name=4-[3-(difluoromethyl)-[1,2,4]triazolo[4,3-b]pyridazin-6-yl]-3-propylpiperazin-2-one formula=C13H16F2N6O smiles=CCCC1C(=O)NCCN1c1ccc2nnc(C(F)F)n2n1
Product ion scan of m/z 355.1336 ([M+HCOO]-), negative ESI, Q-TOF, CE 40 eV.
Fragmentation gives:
m/z (Th)	int
149.0271	1.00
169.0341	0.70
198.1041	0.29
198.1128	0.10
240.0974	0.10
151.0425	0.09
250.0864	0.07
82.9951	0.06
240.1071	0.05
203.0632	0.05
156.0695	0.03
229.0913	0.02
Ion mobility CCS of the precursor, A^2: 181.1
